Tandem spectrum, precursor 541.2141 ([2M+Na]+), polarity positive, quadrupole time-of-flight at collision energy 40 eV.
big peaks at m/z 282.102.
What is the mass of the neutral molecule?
259.1121
Identify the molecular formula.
C14H14FN3O
Which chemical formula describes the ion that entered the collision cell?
C28H28F2N6NaO2+
RDBE:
9
